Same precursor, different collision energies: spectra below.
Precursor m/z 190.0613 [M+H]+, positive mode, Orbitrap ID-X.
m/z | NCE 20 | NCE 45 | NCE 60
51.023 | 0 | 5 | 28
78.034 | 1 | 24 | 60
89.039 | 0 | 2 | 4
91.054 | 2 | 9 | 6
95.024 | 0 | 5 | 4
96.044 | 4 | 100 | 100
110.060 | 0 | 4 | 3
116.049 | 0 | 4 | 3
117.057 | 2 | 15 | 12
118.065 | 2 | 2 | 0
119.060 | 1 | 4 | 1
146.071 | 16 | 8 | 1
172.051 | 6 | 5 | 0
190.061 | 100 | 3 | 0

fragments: 146.071 C8H8N3+; 78.034 C5H4N+
formula: C9H7N3O2
smiles: c1(-n2cc(C(=O)O)cn2)ccccn1
